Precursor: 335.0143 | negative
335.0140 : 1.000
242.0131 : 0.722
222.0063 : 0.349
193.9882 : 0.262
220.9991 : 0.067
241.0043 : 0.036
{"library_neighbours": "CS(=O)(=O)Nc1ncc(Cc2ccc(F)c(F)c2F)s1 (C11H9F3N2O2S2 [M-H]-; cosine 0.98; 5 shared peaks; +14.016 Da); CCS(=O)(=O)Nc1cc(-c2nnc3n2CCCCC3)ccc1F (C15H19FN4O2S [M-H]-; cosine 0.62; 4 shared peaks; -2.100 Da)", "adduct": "[M-H]-", "candidate_formulas": "C12H11F3N2O2S2 (+0.5 ppm), C10H13F4O4PS (+2.2 ppm), C7H15ClFN4O4PS (-2.5 ppm), C16H10ClFO5 (+4.5 ppm); 118 CHNOPSFCl formulas within 10 ppm", "formula": "C12H11F3N2O2S2", "precursor_ion": "C12H10F3N2O2S2-", "fragments": "241.0043 C10H4F3N2S-, 220.9991 C10H3F2N2S-", "smiles": "CCS(=O)(=O)Nc1ncc(Cc2ccc(F)c(F)c2F)s1", "instrument": "Bruker timsTOF Pro 2", "collision_energy": "20 eV", "ccs": "181.2"}
